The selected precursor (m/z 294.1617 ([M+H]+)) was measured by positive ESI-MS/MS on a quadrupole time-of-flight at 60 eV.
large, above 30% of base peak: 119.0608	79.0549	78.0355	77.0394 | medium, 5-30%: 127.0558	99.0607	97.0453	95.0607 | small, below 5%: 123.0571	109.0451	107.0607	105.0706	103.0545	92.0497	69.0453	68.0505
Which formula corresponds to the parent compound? C15H20FN3O2. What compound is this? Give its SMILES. FC(C(=O)N1CC(OC)CC1c1ncc[nH]1)=C1CCCC1.
